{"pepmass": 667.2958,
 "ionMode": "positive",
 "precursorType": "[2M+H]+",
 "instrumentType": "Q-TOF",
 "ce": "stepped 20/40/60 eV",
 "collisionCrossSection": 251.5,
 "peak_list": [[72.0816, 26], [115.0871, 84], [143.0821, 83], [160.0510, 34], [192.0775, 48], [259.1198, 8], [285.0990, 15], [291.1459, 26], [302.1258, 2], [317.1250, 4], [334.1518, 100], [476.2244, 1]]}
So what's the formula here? C15H19N5O4. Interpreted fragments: 291.1459 C14H19N4O3+; 285.0990 C14H13N4O3+; 259.1198 C13H15N4O2+; 192.0775 C9H10N3O2+; 160.0510 C8H6N3O+; 143.0821 C6H11N2O2+; 115.0871 C5H11N2O+; 72.0816 C4H10N+. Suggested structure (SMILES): CCCC(NC(N)=O)C(=O)Nc1ccc2[nH]nc(C(=O)OC)c2c1.
